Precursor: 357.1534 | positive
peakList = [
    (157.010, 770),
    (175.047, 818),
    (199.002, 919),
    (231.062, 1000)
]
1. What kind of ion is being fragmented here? [M+Na]+
2. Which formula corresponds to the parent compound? C16H22N4O4
3. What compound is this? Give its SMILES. COC(=O)c1cccc(NC(=O)CNC2(C(N)=O)CCCCC2)n1
4. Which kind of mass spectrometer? Orbitrap ID-X
5. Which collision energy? NCE 45%
